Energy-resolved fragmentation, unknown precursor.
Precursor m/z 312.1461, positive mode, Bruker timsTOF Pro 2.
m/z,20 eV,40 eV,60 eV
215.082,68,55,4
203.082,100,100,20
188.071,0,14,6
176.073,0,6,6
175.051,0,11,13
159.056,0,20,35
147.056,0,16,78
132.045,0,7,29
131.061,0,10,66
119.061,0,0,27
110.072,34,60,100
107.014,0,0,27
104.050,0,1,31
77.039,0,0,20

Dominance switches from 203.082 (C11H11N2O2+) to 110.072 (C5H8N3+) across the collision energy range.
Adduct	[M+H]+
Fragments	215.082 C12H11N2O2+, 203.082 C11H11N2O2+, 175.051 C9H7N2O2+, 159.056 C9H7N2O+, 147.056 C8H7N2O+, 131.061 C8H7N2+, 110.072 C5H8N3+, 107.014 C6H3O2+
Formula	C16H17N5O2
Smiles	Cn1ccc(NCc2c[nH]nc2-c2ccc3c(c2)OCCO3)n1
